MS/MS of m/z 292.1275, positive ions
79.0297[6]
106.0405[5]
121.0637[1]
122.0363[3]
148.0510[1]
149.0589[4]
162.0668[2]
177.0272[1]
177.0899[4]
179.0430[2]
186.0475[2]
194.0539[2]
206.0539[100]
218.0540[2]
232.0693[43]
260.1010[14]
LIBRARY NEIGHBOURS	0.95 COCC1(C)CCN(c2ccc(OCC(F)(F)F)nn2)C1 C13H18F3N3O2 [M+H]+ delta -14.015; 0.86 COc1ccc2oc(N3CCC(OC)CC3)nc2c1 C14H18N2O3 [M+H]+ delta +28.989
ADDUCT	[M+H]+
CANDIDATE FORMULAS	C14H20ClF2NO (+0.3 ppm), C12H16F3N3O2 (+2.6 ppm), C17H19ClFN (+4.2 ppm), C7H17ClF3N7 (+5.6 ppm), C11H18FN3O5 (-9.7 ppm); 22 CHNOPSFCl formulas within 10 ppm
FORMULA	C12H16F3N3O2
PRECURSOR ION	C12H17F3N3O2+
GROUPS	methoxy; piperidine; trifluoromethyl
SMILES	COC1CCN(c2ccc(OCC(F)(F)F)nn2)CC1
INSTRUMENT	Bruker timsTOF Pro 2
COLLISION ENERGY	40 eV
CCS	164.8
